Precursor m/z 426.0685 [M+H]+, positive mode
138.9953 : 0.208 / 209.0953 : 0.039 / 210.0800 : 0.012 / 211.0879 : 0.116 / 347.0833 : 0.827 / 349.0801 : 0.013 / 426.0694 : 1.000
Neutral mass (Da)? 425.0601. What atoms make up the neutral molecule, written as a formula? C21H16ClN3O3S. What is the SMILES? CS(=O)(=O)c1ccc(Cl)c(C(=O)Nc2ccc(-c3nc4ccccc4[nH]3)cc2)c1. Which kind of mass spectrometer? Bruker timsTOF Pro 2. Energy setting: 40 eV. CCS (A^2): 195.3.
